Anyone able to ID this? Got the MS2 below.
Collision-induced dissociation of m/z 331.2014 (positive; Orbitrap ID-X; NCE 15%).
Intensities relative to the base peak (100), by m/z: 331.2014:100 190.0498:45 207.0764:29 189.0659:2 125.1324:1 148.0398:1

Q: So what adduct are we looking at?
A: [M+H]+
Q: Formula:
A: C19H26N2O3
Q: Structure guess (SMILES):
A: CC1CC(NC(=O)CCn2c(=O)oc3ccccc32)CC(C)(C)C1
